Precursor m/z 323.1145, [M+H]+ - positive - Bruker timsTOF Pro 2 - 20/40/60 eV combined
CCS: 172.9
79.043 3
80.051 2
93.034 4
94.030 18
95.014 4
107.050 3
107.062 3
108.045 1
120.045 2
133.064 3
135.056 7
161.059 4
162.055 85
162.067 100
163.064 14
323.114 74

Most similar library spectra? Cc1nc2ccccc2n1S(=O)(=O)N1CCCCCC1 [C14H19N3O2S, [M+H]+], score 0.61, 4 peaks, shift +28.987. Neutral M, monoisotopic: 322.1066. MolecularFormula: C17H14N4O3. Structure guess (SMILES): Cc1oc(-c2ccco2)nc1COc1cccc(-n2cncn2)c1.
